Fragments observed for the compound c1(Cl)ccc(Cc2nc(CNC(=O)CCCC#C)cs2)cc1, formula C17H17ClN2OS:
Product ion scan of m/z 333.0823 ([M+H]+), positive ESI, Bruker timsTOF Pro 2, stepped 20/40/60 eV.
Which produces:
mz: 70.9950, int: 0.10 / mz: 112.0218, int: 0.08 / mz: 113.0297, int: 0.16 / mz: 125.0156, int: 0.90 / mz: 126.0373, int: 0.05 / mz: 128.0533, int: 0.13 / mz: 154.0324, int: 0.08 / mz: 222.0144, int: 1.00 / mz: 237.0313, int: 0.07 / mz: 238.0377, int: 0.08 / mz: 239.0406, int: 0.22 / mz: 253.0622, int: 0.30 / mz: 333.0825, int: 0.30
